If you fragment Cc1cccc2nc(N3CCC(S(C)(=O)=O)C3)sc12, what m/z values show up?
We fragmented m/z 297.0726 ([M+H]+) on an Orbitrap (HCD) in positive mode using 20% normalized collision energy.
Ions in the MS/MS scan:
tall [over 30%]: m/z 297.0729 [C13H17N2O2S2+]
medium [5 to 30%]: m/z 177.0482 [C9H9N2S+] 217.0795 [C12H13N2S+]
short [up to 5%]: m/z 218.0873 [C12H14N2S+]
